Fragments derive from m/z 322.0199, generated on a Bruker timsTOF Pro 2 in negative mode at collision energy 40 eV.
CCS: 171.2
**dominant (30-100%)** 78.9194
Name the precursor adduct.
[M-H]-
MONOISOTOPIC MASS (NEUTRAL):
323.0269
Identify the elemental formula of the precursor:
C13H13BrN3O2-
Assign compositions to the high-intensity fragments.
78.9194 Br-
Which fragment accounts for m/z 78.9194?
Br-
From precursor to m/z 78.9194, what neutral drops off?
C13H13N3O2
Which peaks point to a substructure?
78.9194 = bromide
Formula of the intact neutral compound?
C13H14BrN3O2
Unsaturation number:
8
Detected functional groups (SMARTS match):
amide, furan, pyrazole, aryl bromide
Annotation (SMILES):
CN(Cc1ccc(Br)o1)C(=O)c1cc(C2CC2)[nH]n1
